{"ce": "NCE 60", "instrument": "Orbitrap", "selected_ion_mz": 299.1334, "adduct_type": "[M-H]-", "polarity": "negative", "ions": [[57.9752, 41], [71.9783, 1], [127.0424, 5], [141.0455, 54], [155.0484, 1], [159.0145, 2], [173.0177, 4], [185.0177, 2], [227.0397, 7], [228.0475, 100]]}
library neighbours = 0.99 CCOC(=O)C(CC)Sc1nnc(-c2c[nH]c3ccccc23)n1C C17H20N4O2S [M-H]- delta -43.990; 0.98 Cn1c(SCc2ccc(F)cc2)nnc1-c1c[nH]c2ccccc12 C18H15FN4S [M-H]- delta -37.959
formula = C16H20N4S
fragments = 228.0475 C11H8N4S-; 227.0397 C11H7N4S-
smiles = c1(-c2nnc(SCCC(C)C)n2C)c[nH]c2ccccc12
